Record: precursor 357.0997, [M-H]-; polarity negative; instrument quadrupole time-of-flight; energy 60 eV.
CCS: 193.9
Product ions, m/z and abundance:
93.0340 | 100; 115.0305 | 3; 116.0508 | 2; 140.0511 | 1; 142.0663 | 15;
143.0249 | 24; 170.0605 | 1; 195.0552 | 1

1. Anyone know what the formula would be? C20H14N4O3
2. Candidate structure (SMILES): O=C(Nc1cccc(-c2nnco2)c1)c1ccc(Oc2ccccc2)nc1
